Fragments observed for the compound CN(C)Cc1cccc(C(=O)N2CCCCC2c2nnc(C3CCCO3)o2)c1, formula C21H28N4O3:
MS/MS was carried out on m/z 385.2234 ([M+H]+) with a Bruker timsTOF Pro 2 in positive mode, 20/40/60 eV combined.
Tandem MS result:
385.2242[100] C21H29N4O3+
119.0493[89] C8H7O+
162.0920[30] C10H12NO+
91.0545[16] C7H7+
245.1654[15] C15H21N2O+
160.0404[5] C9H6NO2+
200.1075[4] C13H14NO+
Ion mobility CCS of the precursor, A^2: 193.0
